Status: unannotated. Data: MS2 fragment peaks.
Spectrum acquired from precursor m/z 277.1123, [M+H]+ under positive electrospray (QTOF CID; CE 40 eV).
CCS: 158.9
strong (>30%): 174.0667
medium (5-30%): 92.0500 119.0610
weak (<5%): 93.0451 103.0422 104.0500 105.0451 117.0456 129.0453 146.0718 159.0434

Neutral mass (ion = [M+H]+): 277.1123 - 1.0073 = 276.1050 Da.
Of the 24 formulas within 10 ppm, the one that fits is C13H16N4OS (+2.0 ppm, RDBE 8).
Which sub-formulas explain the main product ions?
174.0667 C9H8N3O+, loss of C4H9NS
146.0718 C8H8N3+, loss of C5H9NOS
Pieces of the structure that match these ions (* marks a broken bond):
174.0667 *C(=O)c1cnn(C)c1-n1cccc1
146.0718 *c1cnn(C)c1-n1cccc1
Conclusion: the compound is Cn1ncc(C(=O)N2CCSCC2)c1-n1cccc1, formula C13H16N4OS.
